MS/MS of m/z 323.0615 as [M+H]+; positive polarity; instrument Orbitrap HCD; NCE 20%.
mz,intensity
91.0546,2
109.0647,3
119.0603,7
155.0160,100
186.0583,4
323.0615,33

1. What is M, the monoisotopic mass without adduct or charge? 322.0543
2. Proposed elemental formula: C15H15ClN2O2S
3. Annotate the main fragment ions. 155.0160 C7H7O2S+; 119.0603 C7H7N2+
4. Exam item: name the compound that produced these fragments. (E)-4-chloro-N-methyl-N'-tosylbenzimidamide
5. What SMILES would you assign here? CN=C(NS(=O)(=O)c1ccc(C)cc1)c1ccc(Cl)cc1
